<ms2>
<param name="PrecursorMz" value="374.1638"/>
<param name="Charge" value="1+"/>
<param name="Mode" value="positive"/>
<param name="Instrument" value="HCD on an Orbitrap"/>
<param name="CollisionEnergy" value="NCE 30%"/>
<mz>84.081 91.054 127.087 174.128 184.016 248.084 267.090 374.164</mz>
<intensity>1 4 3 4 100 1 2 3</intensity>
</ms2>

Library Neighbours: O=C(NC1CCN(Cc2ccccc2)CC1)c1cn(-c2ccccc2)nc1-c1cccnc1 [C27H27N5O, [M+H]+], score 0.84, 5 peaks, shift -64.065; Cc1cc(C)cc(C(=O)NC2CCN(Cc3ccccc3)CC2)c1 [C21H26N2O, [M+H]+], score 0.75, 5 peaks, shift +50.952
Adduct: [M+H]+
Neutral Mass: 373.1557
Candidate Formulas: C10H27N7O4S2 (-0.2 ppm), C20H24ClN3O2 (+2.2 ppm), C18H20F5N3 (-3.3 ppm), C14H26ClF2N3O4 (-3.9 ppm); 36 CHNOPSFCl formulas within 5 ppm
Formula: C20H24ClN3O2
Fragments: 184.016 C8H7ClNO2+, 174.128 C12H16N+, 91.054 C7H7+
Class: Piperidines / Benzylpiperidines
Smiles: C(c1ccccc1)N1CCC(NC(=O)c2cc(Cl)c(N)cc2OC)CC1
Name: Clebopride
